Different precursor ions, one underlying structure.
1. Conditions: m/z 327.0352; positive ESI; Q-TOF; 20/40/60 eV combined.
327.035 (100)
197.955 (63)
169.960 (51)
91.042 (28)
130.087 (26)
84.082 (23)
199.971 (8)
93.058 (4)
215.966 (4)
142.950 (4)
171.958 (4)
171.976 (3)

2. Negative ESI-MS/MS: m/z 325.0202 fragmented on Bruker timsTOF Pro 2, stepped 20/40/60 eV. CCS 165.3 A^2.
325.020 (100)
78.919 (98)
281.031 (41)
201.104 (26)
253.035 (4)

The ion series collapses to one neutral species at 326.0279 from 327.0352 as [M+H]+, 326.0275 from 325.0202 as [M-H]-.
1. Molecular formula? C13H15BrN2O3
2. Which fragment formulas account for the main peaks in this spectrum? from the [M+H]+ precursor, 197.955 C7H5BrNO+, 169.960 C6H5BrN+, 130.087 C6H12NO2+, 91.042 C6H5N+, 84.082 C5H10N+
3. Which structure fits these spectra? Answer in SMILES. Cc1c(Br)cncc1C(=O)N1CCCCC1C(=O)O
